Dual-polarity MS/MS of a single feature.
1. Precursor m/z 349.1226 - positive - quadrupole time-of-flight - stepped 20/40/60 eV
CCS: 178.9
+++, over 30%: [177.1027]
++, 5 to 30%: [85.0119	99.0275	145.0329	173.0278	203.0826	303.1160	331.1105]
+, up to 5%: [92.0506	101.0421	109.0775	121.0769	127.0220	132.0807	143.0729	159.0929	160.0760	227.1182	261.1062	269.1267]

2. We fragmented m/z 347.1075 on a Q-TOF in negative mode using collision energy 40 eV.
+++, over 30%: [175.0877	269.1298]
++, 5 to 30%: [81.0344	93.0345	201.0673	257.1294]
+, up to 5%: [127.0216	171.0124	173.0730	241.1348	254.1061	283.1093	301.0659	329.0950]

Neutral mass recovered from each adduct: 348.1153 from 349.1226 as [M+H]+; 348.1148 from 347.1075 as [M-H]-.
1. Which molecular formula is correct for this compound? C17H20N2O4S
2. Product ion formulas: from the [M+H]+ precursor, 331.1105 C17H19N2O3S+; 303.1160 C16H19N2O2S+; 177.1027 C10H13N2O+; 99.0275 C5H7S+; 85.0119 C4H5S+
3. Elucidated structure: O=C(CC1(C(=O)O)CCSC1)Nc1cccc(N2CCCC2=O)c1
